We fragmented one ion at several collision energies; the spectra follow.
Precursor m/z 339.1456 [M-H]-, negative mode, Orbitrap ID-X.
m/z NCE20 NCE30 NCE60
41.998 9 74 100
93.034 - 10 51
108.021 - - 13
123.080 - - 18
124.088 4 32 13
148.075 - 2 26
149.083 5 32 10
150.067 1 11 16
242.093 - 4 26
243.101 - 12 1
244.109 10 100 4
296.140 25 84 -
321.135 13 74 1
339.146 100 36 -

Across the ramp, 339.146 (C18H19N4O3-) is the base peak at the low end and 41.998 (CNO-) at the high end.
Major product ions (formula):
321.135 C18H17N4O2-; 296.140 C17H18N3O2-; 244.109 C13H14N3O2-; 242.093 C13H12N3O2-; 150.067 C7H8N3O-; 149.083 C7H9N4-; 148.075 C7H8N4-; 124.088 C6H10N3-
Formula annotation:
C18H20N4O3
SMILES:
c1(C(C)C)[nH]nc(C(N)=O)c1NC(=O)c1ccc(OCCC#C)cc1
